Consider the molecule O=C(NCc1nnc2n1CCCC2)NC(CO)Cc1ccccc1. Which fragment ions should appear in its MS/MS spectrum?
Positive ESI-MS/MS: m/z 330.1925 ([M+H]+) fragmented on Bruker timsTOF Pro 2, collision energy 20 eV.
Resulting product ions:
strong (>30%): 153.114 179.093 330.193
medium (5-30%): 136.087
weak (<5%): 312.181 197.103
